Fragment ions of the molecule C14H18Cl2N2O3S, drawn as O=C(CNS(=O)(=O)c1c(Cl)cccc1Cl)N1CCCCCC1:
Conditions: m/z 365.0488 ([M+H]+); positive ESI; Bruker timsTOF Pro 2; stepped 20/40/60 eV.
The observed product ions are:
| m/z | rel. int. |
|---|---|
| 98.0966 | 211 |
| 100.1122 | 484 |
| 108.9841 | 202 |
| 126.0916 | 227 |
| 144.9611 | 505 |
| 160.9562 | 269 |
| 208.9231 | 395 |
| 219.0803 | 856 |
| 365.0489 | 999 |
CCS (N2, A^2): 176.2
